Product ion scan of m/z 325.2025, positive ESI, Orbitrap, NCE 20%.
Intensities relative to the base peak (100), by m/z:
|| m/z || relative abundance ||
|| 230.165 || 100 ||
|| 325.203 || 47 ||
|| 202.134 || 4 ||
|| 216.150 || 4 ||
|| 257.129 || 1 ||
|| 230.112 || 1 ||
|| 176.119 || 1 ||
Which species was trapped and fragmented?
[M+H]+
Provide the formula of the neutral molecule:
C19H24N4O
What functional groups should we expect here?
pyridine, piperidine, pyrimidine
In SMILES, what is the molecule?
c1cc(OCC2CCCN(c3cc(C4CCC4)ncn3)C2)ccn1
